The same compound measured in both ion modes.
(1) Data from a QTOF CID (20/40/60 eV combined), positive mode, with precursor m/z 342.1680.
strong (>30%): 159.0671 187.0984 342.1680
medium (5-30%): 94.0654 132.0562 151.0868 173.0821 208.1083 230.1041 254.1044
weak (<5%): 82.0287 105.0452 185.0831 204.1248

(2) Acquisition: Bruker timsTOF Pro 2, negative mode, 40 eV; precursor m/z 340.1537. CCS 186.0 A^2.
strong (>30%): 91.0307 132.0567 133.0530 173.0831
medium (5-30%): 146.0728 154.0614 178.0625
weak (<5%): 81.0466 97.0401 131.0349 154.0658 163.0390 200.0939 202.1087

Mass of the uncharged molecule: 341.1607 from 342.1680 as [M+H]+, 341.1610 from 340.1537 as [M-H]-.
1. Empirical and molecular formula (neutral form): C16H19N7O2
2. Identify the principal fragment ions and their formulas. from the [M+H]+ precursor, 208.1083 C10H14N3O2+; 187.0984 C10H11N4+; 173.0821 C9H9N4+; 159.0671 C8H7N4+; 132.0562 C7H6N3+
3. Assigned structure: Cn1c(N2CCC(Nc3ncnn4cccc34)C2)cc(=O)n(C)c1=O
